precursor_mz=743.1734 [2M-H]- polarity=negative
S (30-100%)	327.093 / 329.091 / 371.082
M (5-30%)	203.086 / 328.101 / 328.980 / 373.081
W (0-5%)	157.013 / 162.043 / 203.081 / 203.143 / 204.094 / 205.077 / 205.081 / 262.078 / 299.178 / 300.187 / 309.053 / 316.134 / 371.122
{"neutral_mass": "372.0911", "formula": "C16H21ClN2O4S", "precursor_ion": "C32H41Cl2N4O8S2-", "fragments": "203.086 C8H15N2O2S-", "groups": "carboxylic acid, tertiary amine, sulfonamide, benzene ring, piperidine, aryl chloride", "smiles": "C=CCN1CCC(NS(=O)(=O)c2cc(Cl)cc(C(=O)O)c2C)CC1", "name": "5-chloro-2-methyl-3-{[1-(prop-2-en-1-yl)piperidin-4-yl]sulfamoyl}benzoic acid", "instrument": "Bruker timsTOF Pro 2", "collision_energy": "40 eV", "ccs": "256.0"}
